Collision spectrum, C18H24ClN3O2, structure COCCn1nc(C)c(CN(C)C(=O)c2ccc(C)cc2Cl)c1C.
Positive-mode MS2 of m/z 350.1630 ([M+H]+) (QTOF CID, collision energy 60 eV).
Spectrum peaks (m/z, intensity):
mz,intensity
80.0507,3
89.0396,7
93.0583,3
94.0659,7
109.0769,100
122.0844,3
123.0924,8
125.0164,43
135.0923,23
153.0117,69
166.0430,8
167.1185,17
Ion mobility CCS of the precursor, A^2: 182.6
